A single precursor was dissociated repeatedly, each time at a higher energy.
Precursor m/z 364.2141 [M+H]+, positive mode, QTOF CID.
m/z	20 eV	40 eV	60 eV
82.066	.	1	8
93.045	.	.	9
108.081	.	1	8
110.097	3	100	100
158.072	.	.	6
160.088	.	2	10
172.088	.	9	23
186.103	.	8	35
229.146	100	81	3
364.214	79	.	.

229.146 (C13H17N4+) rules the low-energy spectrum, and 110.097 (C7H12N+) rules the high-energy one.
1. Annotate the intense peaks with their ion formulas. 229.146 C13H17N4+; 186.103 C11H12N3+; 172.088 C10H10N3+; 110.097 C7H12N+
2. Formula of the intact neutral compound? C21H25N5O
3. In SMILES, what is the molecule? c1cccc2nnc(C3CCN(C(C)C(=O)Nc4ccccc4C)CC3)n12
